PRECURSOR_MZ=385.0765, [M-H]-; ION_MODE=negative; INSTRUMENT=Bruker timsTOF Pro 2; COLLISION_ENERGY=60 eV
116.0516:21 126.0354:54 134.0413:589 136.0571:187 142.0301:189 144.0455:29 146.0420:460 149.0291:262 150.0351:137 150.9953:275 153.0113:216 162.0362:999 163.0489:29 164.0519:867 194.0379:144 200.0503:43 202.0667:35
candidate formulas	C20H16ClFN2O3 (+1.1 ppm), C12H14N6O9 (+4.0 ppm), C14H8F2N10O2 (+9.8 ppm); 191 CHNOPSFCl formulas within 10 ppm
formula	C20H16ClFN2O3
groups	amide, lactam, benzene ring, furan, aryl fluoride, aryl chloride
smiles	CC(NC(=O)C1CC(=O)Nc2cc(F)ccc21)c1cc2cc(Cl)ccc2o1
name	N-[1-(5-chloro-1-benzofuran-2-yl)ethyl]-7-fluoro-2-oxo-1,2,3,4-tetrahydroquinoline-4-carboxamide
